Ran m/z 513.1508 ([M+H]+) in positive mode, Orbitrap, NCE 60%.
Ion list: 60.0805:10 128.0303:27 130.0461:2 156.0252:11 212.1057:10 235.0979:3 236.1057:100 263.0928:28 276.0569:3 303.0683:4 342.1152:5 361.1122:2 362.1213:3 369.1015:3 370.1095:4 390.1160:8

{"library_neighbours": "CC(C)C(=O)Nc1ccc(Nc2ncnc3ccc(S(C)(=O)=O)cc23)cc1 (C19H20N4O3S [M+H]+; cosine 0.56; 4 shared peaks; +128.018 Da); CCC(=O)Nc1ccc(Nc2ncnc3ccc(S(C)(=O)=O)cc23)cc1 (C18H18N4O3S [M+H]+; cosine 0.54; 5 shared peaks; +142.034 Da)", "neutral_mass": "512.1442", "formula": "C24H22F2N6O3S", "precursor_ion": "C24H23F2N6O3S+", "fragments": "390.1160 C21H14F2N5O+, 370.1095 C21H13FN5O+, 342.1152 C20H13FN5+, 263.0928 C15H11N4O+, 156.0252 C7H4F2NO+, 128.0303 C6H4F2N+, 60.0805 C3H10N+", "rdbe": "16", "class": "Organooxygen compounds / Carbonyl compounds", "smiles": "CCN(C)S(=O)(=O)Nc1ccc(F)c(C(=O)c2c[nH]c3ncc(-c4cnc(C5CC5)nc4)cc23)c1F"}
